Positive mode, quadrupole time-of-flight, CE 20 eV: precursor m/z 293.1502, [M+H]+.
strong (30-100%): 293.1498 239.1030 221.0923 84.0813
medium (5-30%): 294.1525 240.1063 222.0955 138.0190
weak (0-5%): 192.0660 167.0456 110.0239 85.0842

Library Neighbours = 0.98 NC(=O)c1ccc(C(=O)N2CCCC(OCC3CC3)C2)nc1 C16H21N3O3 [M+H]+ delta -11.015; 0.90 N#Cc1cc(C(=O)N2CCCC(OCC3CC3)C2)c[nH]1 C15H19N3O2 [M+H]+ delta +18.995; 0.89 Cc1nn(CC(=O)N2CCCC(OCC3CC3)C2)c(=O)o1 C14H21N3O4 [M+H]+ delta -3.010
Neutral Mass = 292.1423
Formula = C15H20N2O4
Fragments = 239.1030 C11H15N2O4+, 221.0923 C11H13N2O3+, 167.0456 C7H7N2O3+, 138.0190 C6H4NO3+, 84.0813 C5H10N+
Rdbe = 7
Name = 6-[3-(cyclopropylmethoxy)piperidine-1-carbonyl]pyridine-2,4-diol
Smiles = O=C(c1cc(O)cc(O)n1)N1CCCC(OCC2CC2)C1
